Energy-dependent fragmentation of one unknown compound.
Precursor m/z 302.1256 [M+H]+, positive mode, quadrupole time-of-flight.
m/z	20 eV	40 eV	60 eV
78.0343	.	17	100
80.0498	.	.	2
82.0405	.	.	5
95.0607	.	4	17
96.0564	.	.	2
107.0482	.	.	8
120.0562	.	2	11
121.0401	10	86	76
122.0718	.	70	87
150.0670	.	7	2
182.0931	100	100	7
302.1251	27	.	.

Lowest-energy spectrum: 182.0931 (C8H12N3O2+) on top. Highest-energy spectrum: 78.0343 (C5H4N+) on top.
Annotate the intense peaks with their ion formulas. 182.0931 C8H12N3O2+, 122.0718 C6H8N3+, 121.0401 C6H5N2O+, 120.0562 C6H6N3+, 95.0607 C5H7N2+, 78.0343 C5H4N+
Which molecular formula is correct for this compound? C14H15N5O3
2D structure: COC(=O)C1CCn2c(nnc2C(=O)Nc2ccccn2)C1
